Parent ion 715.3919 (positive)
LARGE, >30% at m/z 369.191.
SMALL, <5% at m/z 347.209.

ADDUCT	[2M+Na]+
NEUTRAL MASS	346.2005
FORMULA	C18H26N4O3
FRAGMENTS	369.191 C18H26N4NaO3+
INSTRUMENT	Bruker timsTOF Pro 2
COLLISION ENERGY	40 eV
CCS	265.3
